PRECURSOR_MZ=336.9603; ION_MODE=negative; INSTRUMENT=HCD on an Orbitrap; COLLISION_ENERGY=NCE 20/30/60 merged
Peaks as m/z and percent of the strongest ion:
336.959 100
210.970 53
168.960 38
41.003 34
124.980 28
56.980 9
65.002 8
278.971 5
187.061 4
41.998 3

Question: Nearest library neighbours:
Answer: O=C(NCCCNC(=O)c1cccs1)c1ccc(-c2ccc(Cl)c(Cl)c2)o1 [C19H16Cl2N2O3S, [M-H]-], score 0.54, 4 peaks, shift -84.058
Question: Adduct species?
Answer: [M-H]-
Question: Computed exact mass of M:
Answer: 337.9684
Question: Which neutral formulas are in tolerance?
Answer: C14H8Cl2N2O2S (-2.3 ppm), C8H2F4N6OS2 (+2.4 ppm), C9H10ClF3O4S2 (+4.3 ppm), C10H3FN6O3S2 (-4.8 ppm); 51 CHNOPSFCl formulas within 5 ppm
Question: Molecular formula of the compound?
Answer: C14H8Cl2N2O2S
Question: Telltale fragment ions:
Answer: 41.998 = cyanate
Question: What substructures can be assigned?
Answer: amide; benzene ring; furan; thiazole; aryl chloride
Question: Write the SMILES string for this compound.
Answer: c1cc(Cl)cc(Cl)c1-c1ccc(C(=O)Nc2nccs2)o1
